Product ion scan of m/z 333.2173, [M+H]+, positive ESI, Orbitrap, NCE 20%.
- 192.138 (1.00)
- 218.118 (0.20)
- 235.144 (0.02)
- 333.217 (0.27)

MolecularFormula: C19H28N2O3. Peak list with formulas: 218.118 C13H16NO2+, 192.138 C12H18NO+. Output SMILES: COc1cccc(C2CCN(C(=O)NC3CCC(O)CC3)CC2)c1.
